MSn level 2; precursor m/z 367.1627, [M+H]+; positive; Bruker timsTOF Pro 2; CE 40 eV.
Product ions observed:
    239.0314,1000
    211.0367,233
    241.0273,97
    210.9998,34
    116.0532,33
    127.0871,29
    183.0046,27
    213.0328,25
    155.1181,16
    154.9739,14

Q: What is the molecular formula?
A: C17H26N4OS2
Q: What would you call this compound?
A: 1-[2-(diethylamino)thieno[2,3-d][1,3]thiazole-5-carbonyl]-N-ethyl-N-methylpyrrolidin-3-amine
Q: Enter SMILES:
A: CCN(CC)c1nc2sc(C(=O)N3CCC(N(C)CC)C3)cc2s1
